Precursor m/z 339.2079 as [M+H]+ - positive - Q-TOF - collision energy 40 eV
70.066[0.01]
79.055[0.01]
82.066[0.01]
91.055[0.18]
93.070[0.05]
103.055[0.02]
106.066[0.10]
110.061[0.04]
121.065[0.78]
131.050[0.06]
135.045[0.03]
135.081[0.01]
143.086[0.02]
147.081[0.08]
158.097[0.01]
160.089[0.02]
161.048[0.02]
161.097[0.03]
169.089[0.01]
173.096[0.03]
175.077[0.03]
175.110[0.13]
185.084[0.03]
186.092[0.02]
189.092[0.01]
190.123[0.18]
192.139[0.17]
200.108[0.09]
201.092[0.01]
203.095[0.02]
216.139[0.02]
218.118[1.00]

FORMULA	C21H26N2O2
SMILES	COc1ccccc1CC1CCCN1C(=O)CC(N)c1ccccc1
NAME	3-amino-1-{2-[(2-methoxyphenyl)methyl]pyrrolidin-1-yl}-3-phenylpropan-1-one
